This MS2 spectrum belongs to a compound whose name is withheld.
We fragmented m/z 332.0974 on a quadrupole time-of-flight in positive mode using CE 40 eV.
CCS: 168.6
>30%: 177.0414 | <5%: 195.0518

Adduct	[M+H]+
Precursor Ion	C12H13F3N5O3+
Formula	C12H12F3N5O3
Smiles	Cn1cnc2c(C(=O)N3CCOCC3C(F)(F)F)n[nH]c2c1=O
